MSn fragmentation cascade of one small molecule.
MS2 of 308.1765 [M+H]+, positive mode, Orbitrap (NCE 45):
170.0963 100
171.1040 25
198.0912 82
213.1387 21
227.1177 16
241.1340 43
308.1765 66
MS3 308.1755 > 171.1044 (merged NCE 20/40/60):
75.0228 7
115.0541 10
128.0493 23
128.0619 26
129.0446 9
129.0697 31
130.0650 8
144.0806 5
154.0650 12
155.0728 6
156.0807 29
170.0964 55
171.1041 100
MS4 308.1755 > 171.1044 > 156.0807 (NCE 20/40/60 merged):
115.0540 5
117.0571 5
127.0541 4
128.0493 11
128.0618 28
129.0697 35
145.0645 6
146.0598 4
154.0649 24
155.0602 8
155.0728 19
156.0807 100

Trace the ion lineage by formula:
C19H22N3O+ -(C7H9N2O)-> C12H13N+ -(CH3)-> C11H10N+
{"formula": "C19H21N3O", "smiles": "n1(CCNC(=O)c2cc(C(C)C)nc3ccccc23)cccc1"}
